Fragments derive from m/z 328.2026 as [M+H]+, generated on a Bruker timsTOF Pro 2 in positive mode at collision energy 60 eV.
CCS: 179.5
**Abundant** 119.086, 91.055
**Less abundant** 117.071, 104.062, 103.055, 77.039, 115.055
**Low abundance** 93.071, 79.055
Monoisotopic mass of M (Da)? 327.1947. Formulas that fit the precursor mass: C16H26FN3O3 (-1.5 ppm), C19H25N3O2 (+2.0 ppm), C13H30ClN3O4 (+8.7 ppm); 27 CHNOPSFCl formulas within 10 ppm. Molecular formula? C19H25N3O2. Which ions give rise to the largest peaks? 119.086 C9H11+; 117.071 C9H9+; 115.055 C9H7+; 104.062 C8H8+; 103.055 C8H7+; 93.071 C7H9+; 91.055 C7H7+; 77.039 C6H5+. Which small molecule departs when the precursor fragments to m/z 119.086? C10H15N3O2. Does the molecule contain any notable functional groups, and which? carboxylic acid; tertiary amine; benzene ring; pyrrolidine; pyrazole. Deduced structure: n1(C)ncc(C2CN(Cc3c(C)cccc3C)CC2C(=O)O)c1C. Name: (3R,4S)-4-(1,5-dimethyl-1H-pyrazol-4-yl)-1-[(2,6-dimethylphenyl)methyl]pyrrolidine-3-carboxylic acid.
